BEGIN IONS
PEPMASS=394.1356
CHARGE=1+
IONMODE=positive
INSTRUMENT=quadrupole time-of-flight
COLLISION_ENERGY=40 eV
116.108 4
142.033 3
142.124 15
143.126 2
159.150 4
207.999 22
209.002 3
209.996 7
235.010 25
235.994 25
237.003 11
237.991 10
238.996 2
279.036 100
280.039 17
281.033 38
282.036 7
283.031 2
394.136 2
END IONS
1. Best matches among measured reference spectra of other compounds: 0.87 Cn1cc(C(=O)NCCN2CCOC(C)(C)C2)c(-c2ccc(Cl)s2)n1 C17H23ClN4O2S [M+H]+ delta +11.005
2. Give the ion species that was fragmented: [M+H]+
3. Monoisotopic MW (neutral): 393.1278
4. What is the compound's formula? C19H24ClN3O2S
5. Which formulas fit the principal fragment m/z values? 279.036 C13H12ClN2OS+; 235.994 C11H7ClNOS+; 235.010 C11H8ClN2S+; 207.999 C10H7ClNS+; 159.150 C8H19N2O+; 142.124 C8H16NO+; 116.108 C6H14NO+
6. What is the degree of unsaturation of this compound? 9
7. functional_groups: amide; alcohol; tertiary amine; benzene ring; piperidine; thiazole; aryl chloride
8. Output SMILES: O=C(Cc1csc(-c2ccccc2Cl)n1)NCCN1CCC(CO)CC1
